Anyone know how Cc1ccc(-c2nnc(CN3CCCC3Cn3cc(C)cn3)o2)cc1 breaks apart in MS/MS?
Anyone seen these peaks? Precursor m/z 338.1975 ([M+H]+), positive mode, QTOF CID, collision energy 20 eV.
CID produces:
# m/e,Rel. Int. (%),Annotation
178.134,100,C10H16N3+
338.198,27,C19H24N5O+
96.081,14,C6H10N+
256.145,12,C15H18N3O+
